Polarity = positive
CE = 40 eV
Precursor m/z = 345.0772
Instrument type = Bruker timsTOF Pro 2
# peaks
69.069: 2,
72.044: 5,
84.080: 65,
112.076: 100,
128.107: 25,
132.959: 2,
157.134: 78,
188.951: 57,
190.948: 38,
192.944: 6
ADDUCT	[M+H]+
FORMULA	C15H18Cl2N2O3
PRECURSOR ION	C15H19Cl2N2O3+
SMILES	CN(C)C(=O)C1CCCN(C(=O)c2c(O)cc(Cl)cc2Cl)C1
NAME	1-(2,4-dichloro-6-hydroxybenzoyl)-N,N-dimethylpiperidine-3-carboxamide
